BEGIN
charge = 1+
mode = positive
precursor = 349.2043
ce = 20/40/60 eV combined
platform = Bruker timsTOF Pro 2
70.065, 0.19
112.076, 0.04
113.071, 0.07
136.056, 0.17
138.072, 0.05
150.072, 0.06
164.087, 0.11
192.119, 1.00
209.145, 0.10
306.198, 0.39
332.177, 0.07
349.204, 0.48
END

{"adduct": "[M+H]+", "formula": "C18H25FN4O2", "smiles": "Cc1ccc(F)c(N2CCCC(NC(=O)C3CCCN3C(N)=O)C2)c1"}
